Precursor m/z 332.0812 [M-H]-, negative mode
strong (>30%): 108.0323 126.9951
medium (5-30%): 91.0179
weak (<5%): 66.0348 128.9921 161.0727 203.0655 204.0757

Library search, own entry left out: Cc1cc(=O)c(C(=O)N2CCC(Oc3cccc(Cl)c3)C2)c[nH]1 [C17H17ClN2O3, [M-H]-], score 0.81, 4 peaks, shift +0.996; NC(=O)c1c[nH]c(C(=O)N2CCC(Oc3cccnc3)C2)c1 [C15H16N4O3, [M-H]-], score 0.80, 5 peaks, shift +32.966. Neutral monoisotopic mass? 333.0880. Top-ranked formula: C16H16ClN3O3. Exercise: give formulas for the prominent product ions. 161.0727 C9H9N2O-, 126.9951 C6H4ClO-, 91.0179 C6H3O-. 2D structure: NC(=O)c1c[nH]c(C(=O)N2CCC(Oc3cccc(Cl)c3)C2)c1. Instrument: Bruker timsTOF Pro 2. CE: 60 eV. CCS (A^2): 185.7.
